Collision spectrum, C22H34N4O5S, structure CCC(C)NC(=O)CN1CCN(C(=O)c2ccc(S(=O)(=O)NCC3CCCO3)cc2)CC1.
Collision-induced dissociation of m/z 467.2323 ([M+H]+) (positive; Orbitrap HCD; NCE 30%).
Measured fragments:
Abundant (above 30% of base peak): 99.091	366.148 | Less abundant (5-30%): 268.064 | Low abundance (below 5%): 105.033	311.105	467.231
